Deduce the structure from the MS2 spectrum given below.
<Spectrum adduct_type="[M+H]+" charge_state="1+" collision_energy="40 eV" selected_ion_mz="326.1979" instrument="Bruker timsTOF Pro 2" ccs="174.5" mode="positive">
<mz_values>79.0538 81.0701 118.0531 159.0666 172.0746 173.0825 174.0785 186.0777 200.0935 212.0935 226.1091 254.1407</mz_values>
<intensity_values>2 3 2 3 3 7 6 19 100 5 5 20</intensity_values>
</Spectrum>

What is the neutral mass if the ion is [M+H]+? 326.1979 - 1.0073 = 325.1906 Da.
22 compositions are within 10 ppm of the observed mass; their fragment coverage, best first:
C18H23N5O +1.1 ppm, 100%
C16H28N3O2P -4.0 ppm, 99%
C17H28ClN3O -4.5 ppm, 99%
C17H27NO5 +5.2 ppm, 94%
The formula C18H23N5O best accounts for the observed fragments, at +1.1 ppm and RDBE 10.
Given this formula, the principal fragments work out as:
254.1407 C14H16N5+, loss of C4H8O
212.0935 C11H10N5+, loss of C7H14O
200.0935 C10H10N5+, loss of C8H14O
186.0777 C9H8N5+, loss of C9H16O
174.0785 C8H8N5+, loss of C10H16O
Likely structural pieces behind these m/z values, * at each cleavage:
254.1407 *C1CCCN(c2nccc(-c3cnccn3)n2)CC1
174.0785 *N(*)c1nccc(-c2cnccn2)n1
Pretty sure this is c1cnc(-c2ccnc(N3CCCC(OC4CCC4)CC3)n2)cn1 - formula checks out as C18H23N5O.
